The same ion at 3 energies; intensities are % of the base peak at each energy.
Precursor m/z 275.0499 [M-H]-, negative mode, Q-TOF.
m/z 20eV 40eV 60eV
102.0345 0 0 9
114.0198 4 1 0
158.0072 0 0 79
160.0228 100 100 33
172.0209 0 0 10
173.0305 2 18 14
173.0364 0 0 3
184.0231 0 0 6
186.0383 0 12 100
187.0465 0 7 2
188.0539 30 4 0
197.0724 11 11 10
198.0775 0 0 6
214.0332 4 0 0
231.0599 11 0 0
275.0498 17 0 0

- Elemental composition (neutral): C13H12N2O3S
- In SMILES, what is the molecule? CC(NC(=O)c1ccc(-c2cccnc2)s1)C(=O)O
